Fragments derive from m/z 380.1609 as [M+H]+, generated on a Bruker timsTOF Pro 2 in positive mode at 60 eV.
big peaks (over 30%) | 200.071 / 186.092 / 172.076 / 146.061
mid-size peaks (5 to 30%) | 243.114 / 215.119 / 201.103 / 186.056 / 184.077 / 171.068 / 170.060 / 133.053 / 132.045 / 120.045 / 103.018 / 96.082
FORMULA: C21H21N3O4
SMILES: NC(=O)c1ccc(OCC(=O)N2CCCC(c3nc4ccccc4o3)C2)cc1
NAME: 4-{2-[3-(1,3-benzoxazol-2-yl)piperidin-1-yl]-2-oxoethoxy}benzamide
